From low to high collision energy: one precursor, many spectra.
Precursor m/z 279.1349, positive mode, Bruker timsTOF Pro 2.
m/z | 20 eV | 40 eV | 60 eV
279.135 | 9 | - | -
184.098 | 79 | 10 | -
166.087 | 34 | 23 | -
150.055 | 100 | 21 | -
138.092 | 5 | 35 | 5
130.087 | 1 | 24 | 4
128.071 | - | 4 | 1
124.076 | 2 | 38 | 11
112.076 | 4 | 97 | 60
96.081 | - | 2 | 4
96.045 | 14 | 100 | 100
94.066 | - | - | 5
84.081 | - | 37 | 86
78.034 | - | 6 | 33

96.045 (C5H6NO+) becomes the base peak at high energy, while 150.055 (C8H8NO2+) holds that role at low energy.
ADDUCT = [M+H]+
FRAGMENTS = 184.098 C9H14NO3+, 166.087 C9H12NO2+, 150.055 C8H8NO2+, 138.092 C8H12NO+, 130.087 C6H12NO2+, 124.076 C7H10NO+, 112.076 C6H10NO+, 96.045 C5H6NO+
FORMULA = C14H18N2O4
SMILES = O=C(O)C1CCCN(C(=O)CCn2ccccc2=O)C1
